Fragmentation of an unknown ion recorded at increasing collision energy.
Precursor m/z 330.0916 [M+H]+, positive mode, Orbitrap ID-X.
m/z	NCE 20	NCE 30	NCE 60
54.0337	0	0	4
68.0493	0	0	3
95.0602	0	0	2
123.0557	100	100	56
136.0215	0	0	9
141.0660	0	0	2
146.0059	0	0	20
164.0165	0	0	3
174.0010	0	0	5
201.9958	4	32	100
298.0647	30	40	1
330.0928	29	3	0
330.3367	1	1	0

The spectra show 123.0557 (C6H7N2O+) as the strongest signal at low energy, with 201.9958 (C10H4NO2S+) taking its place at high energy.
FRAGMENTS	298.0647 C15H12N3O2S+; 201.9958 C10H4NO2S+; 146.0059 C8H4NS+; 123.0557 C6H7N2O+
FORMULA	C16H15N3O3S
SMILES	COC(=O)c1sc2ccccc2c1NC(=O)c1c(C)cnn1C
